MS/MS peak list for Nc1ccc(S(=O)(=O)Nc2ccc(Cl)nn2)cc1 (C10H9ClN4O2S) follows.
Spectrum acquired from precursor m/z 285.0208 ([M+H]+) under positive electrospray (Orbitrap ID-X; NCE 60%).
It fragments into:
ProductMz	rel_int
65.038	62
68.049	2
80.049	13
92.049	100
108.044	79
110.060	29
130.016	7
